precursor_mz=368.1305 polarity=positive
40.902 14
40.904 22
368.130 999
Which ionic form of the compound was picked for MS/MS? [M+H]+
exact_mass_neutral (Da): 367.1233
Best-fit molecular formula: C22H14FN5
In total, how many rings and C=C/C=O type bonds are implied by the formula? 18
Instrument: Orbitrap ID-X
Collision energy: NCE 20
